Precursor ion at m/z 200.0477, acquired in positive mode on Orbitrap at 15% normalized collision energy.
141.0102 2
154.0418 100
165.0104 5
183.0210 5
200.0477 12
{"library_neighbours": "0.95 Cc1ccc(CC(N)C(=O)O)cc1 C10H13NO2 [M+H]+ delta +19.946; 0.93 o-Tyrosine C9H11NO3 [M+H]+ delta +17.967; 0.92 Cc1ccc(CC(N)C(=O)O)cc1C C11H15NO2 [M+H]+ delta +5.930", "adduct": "[M+H]+", "formula": "C9H10ClNO2", "class": "Carboxylic acids and derivatives / Amino acids, peptides, and analogues", "groups": "carboxylic acid, primary amine, benzene ring, aryl chloride", "smiles": "OC(=O)C(N)Cc1ccc(Cl)cc1", "name": "Fenclonine"}
